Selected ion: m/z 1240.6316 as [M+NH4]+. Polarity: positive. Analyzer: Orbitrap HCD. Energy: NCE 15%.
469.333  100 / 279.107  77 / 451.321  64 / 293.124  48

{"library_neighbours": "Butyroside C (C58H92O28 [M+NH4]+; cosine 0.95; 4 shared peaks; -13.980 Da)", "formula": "C58H94O27", "class": "Prenol lipids / Terpene glycosides", "smiles": "CC1OC(OC2C(O)COC(OC3C(C)OC(OC4C(OC(=O)C56CCC(C)(C)CC5C5=CCC7C8(C)CC(O)C(OC9OC(CO)C(O)C(O)C9O)C(C)(CO)C8C(O)CC7(C)C5(C)CC6)OCC(O)C4O)C(O)C3O)C2O)C(O)C(O)C1O", "name": "Mi-saponin A", "reported_from": "Madhuca longifolia, Mimusops elengi, among others"}
